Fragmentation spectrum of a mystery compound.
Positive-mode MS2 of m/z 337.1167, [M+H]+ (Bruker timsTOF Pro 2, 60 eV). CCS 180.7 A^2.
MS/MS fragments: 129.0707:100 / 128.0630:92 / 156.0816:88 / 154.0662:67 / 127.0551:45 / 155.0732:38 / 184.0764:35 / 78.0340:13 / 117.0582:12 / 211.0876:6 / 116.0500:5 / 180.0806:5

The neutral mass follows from [M+H]+ as 337.1167 - 1.0073 = 336.1094 Da.
Got 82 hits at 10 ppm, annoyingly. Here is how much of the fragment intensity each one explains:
C12H13FN8O3 -0.1 ppm, 100%
C10H15F3N8S +0.5 ppm, 100%
C17H15F3N2O2 +2.6 ppm, 100%
C15H12N8O2 +3.3 ppm, 100%
The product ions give C17H15F3N2O2 and C15H12N8O2 the same support; formula: C17H15F3N2O2 (+2.6 ppm, RDBE 10).
Annotated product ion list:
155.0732 C11H9N+, loss of C6H7F3NO2
117.0582 C5H8FNO+, loss of C12H8F2NO
78.0340 C5H4N+, loss of C12H12F3NO2
With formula C17H15F3N2O2, the structure that explains the spectrum is O=C(c1cncc(-c2ccccc2)c1)N1CCC(O)(C(F)(F)F)C1.
